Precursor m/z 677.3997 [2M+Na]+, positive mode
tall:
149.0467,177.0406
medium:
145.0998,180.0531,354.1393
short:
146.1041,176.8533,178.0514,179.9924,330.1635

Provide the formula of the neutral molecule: C18H25N5O
Annotate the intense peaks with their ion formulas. 180.0531 C9H7N3Na+
Putative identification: N-[1-(5-cyanopyridin-2-yl)piperidin-4-yl]azepane-1-carboxamide
Top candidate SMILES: N#Cc1ccc(N2CCC(NC(=O)N3CCCCCC3)CC2)nc1
Instrument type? Bruker timsTOF Pro 2
CE: 60 eV
CCS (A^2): 245.1
